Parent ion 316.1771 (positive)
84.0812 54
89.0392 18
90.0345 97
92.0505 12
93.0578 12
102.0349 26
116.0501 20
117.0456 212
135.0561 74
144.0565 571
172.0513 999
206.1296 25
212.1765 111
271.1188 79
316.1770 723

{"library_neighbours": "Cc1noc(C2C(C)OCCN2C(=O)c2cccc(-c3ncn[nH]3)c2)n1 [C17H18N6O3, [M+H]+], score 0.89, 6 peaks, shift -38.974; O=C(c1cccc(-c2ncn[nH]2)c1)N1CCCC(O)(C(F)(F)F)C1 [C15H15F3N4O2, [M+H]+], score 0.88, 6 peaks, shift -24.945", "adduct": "[M+H]+", "formula": "C16H21N5O2", "fragments": "271.1188 C14H15N4O2+, 172.0513 C9H6N3O+, 144.0565 C8H6N3+, 135.0561 C7H7N2O+, 90.0345 C6H4N+", "rdbe": "9", "smiles": "CN(C)CC1CN(C(=O)c2ccc(-c3ncn[nH]3)cc2)CCO1", "instrument": "Bruker timsTOF Pro 2", "collision_energy": "stepped 20/40/60 eV", "ccs": "176.3"}
